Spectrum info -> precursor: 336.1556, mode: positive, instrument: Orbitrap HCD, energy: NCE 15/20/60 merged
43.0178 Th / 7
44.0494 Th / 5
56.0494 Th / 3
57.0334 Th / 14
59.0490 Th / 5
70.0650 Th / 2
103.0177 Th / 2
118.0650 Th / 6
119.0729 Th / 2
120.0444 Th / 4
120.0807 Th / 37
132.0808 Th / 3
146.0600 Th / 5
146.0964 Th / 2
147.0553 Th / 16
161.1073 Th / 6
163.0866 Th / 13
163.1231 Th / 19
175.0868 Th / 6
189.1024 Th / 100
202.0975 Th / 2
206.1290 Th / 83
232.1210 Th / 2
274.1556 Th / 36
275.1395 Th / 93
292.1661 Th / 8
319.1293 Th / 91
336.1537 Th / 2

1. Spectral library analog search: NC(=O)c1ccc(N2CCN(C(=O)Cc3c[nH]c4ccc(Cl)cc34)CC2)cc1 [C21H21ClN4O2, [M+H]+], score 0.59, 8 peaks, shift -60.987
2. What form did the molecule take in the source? [M+H]+
3. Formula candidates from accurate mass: C16H21N3O5 (+0.6 ppm), C9H18F5N7O (-2.9 ppm), C11H22ClN7O3 (+3.2 ppm), C11H22ClF4N5 (-5.0 ppm); 24 CHNOPSFCl formulas within 5 ppm
4. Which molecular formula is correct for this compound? C16H21N3O5
5. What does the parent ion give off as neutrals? H3N (ammonia) to 319.1293
6. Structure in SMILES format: COC(C)(C(=O)O)C(=O)N1CCN(c2ccc(C(N)=O)cc2)CC1
